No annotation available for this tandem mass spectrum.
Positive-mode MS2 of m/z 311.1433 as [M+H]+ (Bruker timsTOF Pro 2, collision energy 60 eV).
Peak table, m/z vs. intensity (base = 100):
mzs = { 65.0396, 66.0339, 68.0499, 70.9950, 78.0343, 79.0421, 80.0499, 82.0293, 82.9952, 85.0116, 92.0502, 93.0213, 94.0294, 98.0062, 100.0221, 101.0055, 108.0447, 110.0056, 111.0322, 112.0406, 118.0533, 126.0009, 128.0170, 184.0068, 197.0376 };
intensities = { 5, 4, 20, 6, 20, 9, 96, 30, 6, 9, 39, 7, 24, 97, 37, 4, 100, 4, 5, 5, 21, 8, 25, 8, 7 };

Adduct [M+H]+ -> M = 311.1433 - 1.0073 = 310.1360 Da
Within 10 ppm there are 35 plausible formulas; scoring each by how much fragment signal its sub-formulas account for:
C15H22N2O3S +2.9 ppm, 100%
C9H23N6O2PS +6.3 ppm, 99%
C8H19FN8O2S +7.9 ppm, 100%
Equal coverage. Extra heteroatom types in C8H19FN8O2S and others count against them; C15H22N2O3S stands (+2.9 ppm, RDBE 6).
Going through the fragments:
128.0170 C5H6NOS+, loss of C10H17NO2
118.0533 C7H6N2+, loss of C8H17O3S
108.0447 C6H6NO+, loss of C9H17NO2S
100.0221 C4H6NS+, loss of C11H17NO3
98.0062 C4H4NS+, loss of C11H19NO3
92.0502 C6H6N+, loss of C9H17NO3S
82.0293 C4H4NO+, loss of C11H19NO2S
80.0499 C5H6N+, loss of C10H17NO3S
68.0499 C4H6N+, loss of C11H17NO3S
Annotation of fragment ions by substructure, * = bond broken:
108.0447 *C(=O)c1ncccc1*
80.0499 *c1cccnc1*
Conclusion: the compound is CN(C(=O)c1ncccc1S(C)(=O)=O)C1CCCCCC1, formula C15H22N2O3S.
